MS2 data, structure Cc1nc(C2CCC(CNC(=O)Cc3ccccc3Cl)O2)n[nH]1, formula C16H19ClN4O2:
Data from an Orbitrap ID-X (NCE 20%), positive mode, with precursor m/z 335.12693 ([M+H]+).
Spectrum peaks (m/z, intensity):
{335.12659, 100%} = C16H20ClN4O2+
{183.12397, 44%} = C8H15N4O+
{166.09742, 35%} = C8H12N3O+
{148.08682, 26%} = C8H10N3+
{317.11620, 14%} = C16H18ClN4O+
{165.11345, 12%} = C8H13N4+
{136.08684, 3%} = C7H10N3+
